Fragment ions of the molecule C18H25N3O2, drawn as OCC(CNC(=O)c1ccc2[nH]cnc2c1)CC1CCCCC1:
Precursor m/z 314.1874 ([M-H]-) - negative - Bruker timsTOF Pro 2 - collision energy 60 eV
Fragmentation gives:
115.032 : 52 C7H3N2-, 116.038 : 716 C7H4N2-, 117.047 : 824 C7H5N2-, 142.041 : 314 C8H4N3-, 172.050 : 999, 200.081 : 147, 314.183 : 25
Collision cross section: 191.7
